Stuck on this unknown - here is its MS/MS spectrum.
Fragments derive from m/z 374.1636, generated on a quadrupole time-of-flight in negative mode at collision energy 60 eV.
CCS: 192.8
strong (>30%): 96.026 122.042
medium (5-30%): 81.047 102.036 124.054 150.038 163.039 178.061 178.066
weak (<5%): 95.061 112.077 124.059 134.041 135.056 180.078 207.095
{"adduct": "[M-H]-", "neutral_mass": "375.1707", "precursor_ion": "C18H21FN5O3-", "fragments": "207.095 C11H12FN2O-, 178.061 C8H8N3O2-, 150.038 C8H5FNO-, 122.042 C7H5FN-, 96.026 C5H3FN-", "formula": "C18H22FN5O3", "rdbe": "10", "groups": "amide, aniline nitrogen, pyridine, pyrrolidine, pyrimidine, aryl fluoride", "smiles": "Cn1c(N2CCC(NC(=O)CCc3cncc(F)c3)C2)cc(=O)n(C)c1=O"}
